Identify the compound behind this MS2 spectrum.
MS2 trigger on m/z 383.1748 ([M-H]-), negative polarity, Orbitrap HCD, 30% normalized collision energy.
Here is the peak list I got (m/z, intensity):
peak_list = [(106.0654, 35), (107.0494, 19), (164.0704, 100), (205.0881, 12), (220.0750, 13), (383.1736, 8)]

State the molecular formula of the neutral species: C25H24N2O2
Putative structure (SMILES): c1ccc2[nH]cc(C(CNC(=O)COc3ccccc3C)c3ccccc3)c2c1
